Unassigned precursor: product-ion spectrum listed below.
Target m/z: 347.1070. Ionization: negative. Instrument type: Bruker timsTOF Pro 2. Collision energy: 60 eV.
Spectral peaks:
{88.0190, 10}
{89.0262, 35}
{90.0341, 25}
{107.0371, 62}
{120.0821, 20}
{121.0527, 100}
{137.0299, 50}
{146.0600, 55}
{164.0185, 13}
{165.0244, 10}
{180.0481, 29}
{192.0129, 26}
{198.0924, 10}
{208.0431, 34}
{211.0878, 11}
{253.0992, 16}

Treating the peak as [M-H]- leaves a neutral of 347.1070 + 1.0073 = 348.1143 Da.
Elemental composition C17H20N2O4S (-0.3 ppm, RDBE 9), picked from 92 formulas within 10 ppm.
With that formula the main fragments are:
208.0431 C10H10NO2S-, loss of C7H9NO2
192.0129 C9H6NO2S-, loss of C8H13NO2
180.0481 C9H10NOS-, loss of C8H9NO3
146.0600 C9H8NO-, loss of C8H11NO3S
90.0341 C6H4N-, loss of C11H15NO4S
Conclusion: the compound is COc1cccc(NS(=O)(=O)c2c(C)cc(NC(C)=O)cc2C)c1, formula C17H20N2O4S.
